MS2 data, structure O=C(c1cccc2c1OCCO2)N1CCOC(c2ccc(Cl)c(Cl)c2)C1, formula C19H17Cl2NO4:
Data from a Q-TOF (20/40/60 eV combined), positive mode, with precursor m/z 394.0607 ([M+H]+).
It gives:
>30% at m/z 163.0397 [C9H7O3+], 394.0613 [C19H18Cl2NO4+].
5-30% at m/z 107.0133 [C6H3O2+], 272.0609, 376.0512 [C19H16Cl2NO3+].
<5% at m/z 79.0549 [C6H7+], 107.0496 [C7H7O+], 135.0446 [C8H7O2+], 181.0658, 307.0295.
